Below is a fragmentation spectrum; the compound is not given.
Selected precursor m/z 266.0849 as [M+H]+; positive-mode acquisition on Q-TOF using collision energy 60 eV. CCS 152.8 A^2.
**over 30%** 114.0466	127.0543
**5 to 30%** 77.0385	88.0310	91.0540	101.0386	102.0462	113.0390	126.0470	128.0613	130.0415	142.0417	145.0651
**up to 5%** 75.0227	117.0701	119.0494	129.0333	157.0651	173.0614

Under [M+H]+, neutral M equals 266.0849 - 1.0073 = 265.0776 Da.
Within 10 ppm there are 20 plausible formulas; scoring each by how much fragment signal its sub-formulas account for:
C11H9F2N5O +0.4 ppm, 91%
C13H15NO3S +1.4 ppm, 91%
C13H13ClFN3 -2.2 ppm, 91%
C13H12FNO4 +9.8 ppm, 92%
In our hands C13H15NO3S and C13H12FNO4 covered the product ions equally; we went with C13H15NO3S (+1.4 ppm, RDBE 7).
Consistent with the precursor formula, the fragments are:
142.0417 C10H6O+, loss of C3H10NO2S
128.0613 C10H8+, loss of C3H8NO3S
127.0543 C10H7+, loss of C3H9NO3S
114.0466 C9H6+, loss of C4H10NO3S
77.0385 C6H5+, loss of C7H11NO3S; phenyl
Substructures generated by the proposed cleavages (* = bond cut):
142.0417 *Oc1ccc(*)c2ccccc12
128.0613 *c1ccc(*)c2ccccc12
127.0543 *c1ccc(*)c2ccccc12
Identity: 4-methoxy-N,N-dimethylnaphthalene-1-sulfonamide, C13H15NO3S, structure COc1ccc(S(=O)(=O)N(C)C)c2ccccc12.
